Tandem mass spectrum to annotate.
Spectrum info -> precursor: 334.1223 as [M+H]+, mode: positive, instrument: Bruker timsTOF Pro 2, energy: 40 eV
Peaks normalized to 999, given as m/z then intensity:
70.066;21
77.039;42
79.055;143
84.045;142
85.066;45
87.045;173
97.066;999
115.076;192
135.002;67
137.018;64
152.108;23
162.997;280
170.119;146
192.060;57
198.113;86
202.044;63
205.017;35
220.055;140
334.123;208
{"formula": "C16H19N3O3S", "smiles": "CC1CN(C(=O)c2nc3cccnc3s2)CC2(CCCOC2)O1", "name": "2-methyl-4-{[1,3]thiazolo[5,4-b]pyridine-2-carbonyl}-1,8-dioxa-4-azaspiro[5.5]undecane"}
